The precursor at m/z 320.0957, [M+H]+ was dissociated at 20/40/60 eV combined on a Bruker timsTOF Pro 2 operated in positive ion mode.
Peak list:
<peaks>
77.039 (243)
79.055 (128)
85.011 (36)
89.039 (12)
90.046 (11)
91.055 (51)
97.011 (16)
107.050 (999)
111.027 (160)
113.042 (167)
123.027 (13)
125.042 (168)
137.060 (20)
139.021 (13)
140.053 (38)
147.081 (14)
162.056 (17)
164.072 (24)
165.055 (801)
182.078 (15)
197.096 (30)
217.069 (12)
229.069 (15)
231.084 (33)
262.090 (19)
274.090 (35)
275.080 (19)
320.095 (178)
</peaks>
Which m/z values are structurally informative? 91.055 = benzyl/tropylium; 77.039 = phenyl. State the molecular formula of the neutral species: C16H17NO4S. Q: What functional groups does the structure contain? carboxylic acid; amide; benzene ring; thiophene. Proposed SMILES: CC(C(=O)NCc1cccc(OCC(=O)O)c1)c1cccs1.
